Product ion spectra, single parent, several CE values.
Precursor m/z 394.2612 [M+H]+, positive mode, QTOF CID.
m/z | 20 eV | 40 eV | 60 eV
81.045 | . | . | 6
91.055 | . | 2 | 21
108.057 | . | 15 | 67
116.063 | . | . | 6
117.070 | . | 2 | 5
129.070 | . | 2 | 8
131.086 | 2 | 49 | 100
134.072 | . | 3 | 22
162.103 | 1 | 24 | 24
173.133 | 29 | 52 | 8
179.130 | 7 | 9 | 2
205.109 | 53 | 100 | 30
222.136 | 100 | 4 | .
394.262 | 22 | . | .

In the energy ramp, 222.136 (C10H16N5O+) starts as the base peak and 131.086 (C10H11+) ends as it.
Formula: C23H31N5O
Smiles: CC(C)c1ccc2c(c1)C(NC(=O)NC1CCN(c3cccnn3)CC1)CCC2
